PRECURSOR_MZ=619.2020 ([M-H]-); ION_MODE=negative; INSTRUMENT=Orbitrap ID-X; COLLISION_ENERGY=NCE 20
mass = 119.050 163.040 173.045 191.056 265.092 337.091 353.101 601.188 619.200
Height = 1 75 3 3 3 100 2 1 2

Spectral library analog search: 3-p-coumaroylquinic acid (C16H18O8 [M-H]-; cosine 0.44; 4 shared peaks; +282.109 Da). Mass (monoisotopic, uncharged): 620.2105. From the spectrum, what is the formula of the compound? C30H36O14. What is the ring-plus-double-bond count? 13.
